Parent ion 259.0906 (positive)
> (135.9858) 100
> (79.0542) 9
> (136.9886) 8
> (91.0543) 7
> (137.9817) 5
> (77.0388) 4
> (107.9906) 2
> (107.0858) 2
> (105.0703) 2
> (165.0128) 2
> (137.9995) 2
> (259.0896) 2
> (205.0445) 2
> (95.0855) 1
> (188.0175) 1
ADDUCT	[M+H]+
FORMULA	C14H14N2OS
PRECURSOR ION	C14H15N2OS+
FRAGMENTS	135.9858 C6H2NOS+, 91.0543 C7H7+, 79.0542 C6H7+, 77.0388 C6H5+
SMILES	C1=CCC2CN(C(=O)c3sccc3C#N)CC2C1
INSTRUMENT	Bruker timsTOF Pro 2
COLLISION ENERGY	40 eV
CCS	156.4
